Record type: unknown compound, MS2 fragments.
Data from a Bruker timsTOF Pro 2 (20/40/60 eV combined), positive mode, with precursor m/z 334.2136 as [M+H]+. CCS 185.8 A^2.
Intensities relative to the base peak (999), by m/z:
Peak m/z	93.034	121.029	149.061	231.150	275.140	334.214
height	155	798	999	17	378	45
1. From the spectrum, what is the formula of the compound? C18H27N3O3
2. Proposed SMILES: C1CN(C(=O)c2ccc(OCC)cc2)CCC1NC(=O)N(C)CC
